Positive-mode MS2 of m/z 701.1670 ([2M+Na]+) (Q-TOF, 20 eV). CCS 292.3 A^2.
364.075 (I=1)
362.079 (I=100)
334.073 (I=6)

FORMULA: C17H14ClN5O
RDBE: 13
